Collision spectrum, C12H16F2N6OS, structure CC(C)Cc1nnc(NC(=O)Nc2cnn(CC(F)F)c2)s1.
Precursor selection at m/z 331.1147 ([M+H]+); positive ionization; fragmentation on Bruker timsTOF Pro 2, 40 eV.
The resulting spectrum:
158.075 = 100
184.055 = 55 <C7H10N3OS+>
75.001 = 19
115.020 = 14
116.053 = 13
142.007 = 10 <C4H4N3OS+>
116.028 = 9 <C3H6N3S+>
141.048 = 8 <C6H9N2S+>
148.069 = 5 <C5H8F2N3+>
160.071 = 5
186.050 = 5
74.006 = 3
174.048 = 2 <C6H6F2N3O+>
82.065 = 2
